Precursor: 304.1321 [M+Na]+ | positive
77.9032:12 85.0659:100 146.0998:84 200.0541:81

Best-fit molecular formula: C15H20FNO3. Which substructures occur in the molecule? amide; methoxy; benzene ring; aryl fluoride. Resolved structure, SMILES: COc1ccc(CNC(=O)C2CCCOC2C)cc1F. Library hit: N-[(3-fluoro-4-methoxyphenyl)methyl]-2-methyloxane-3-carboxamide. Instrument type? Bruker timsTOF Pro 2. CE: 40 eV. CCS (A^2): 177.6.
